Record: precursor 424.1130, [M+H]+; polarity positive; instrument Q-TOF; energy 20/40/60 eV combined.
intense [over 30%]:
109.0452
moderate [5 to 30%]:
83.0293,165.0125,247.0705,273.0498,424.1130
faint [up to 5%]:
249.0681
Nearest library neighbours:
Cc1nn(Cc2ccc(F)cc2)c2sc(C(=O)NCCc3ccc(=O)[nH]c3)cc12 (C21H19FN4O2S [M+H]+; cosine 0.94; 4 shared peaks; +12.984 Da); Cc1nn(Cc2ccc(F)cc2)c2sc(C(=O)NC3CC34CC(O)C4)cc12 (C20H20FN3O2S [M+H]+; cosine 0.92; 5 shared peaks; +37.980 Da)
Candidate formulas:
C22H18FN3O3S (+1.0 ppm), C16H20F3N3O5S (-4.4 ppm), C21H17F4NO4 (-8.6 ppm); 219 CHNOPSFCl formulas within 10 ppm
What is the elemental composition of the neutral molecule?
C22H18FN3O3S
Formula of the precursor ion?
C22H19FN3O3S+
Report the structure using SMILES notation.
Cc1nn(Cc2ccc(F)cc2)c2sc(C(=O)NC(C(=O)O)c3ccccc3)cc12
